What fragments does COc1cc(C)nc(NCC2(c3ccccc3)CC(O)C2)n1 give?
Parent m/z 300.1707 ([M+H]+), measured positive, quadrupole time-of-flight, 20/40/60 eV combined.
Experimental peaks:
major [30-100%]: 300.172 [C17H22N3O2+] / 128.062 [C10H8+]. moderate [5-30%]: 282.160 [C17H20N3O+] / 164.082 [C8H10N3O+] / 143.086 [C11H11+] / 140.082 [C6H10N3O+] / 127.055 [C10H7+] / 115.055 [C9H7+] / 91.055 [C7H7+] / 84.045. minor [0-5%]: 256.145 [C15H18N3O+] / 241.121 / 240.114 [C14H14N3O+] / 152.083 [C7H10N3O+] / 123.056 [C6H7N2O+] / 117.070 [C9H9+] / 105.070 [C8H9+] / 77.039 [C6H5+].
Collision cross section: 169.6
